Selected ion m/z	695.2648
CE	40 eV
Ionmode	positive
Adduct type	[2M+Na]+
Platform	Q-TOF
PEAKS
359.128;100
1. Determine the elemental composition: C19H17FN4O
2. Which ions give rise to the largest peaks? 359.128 C19H17FN4NaO+
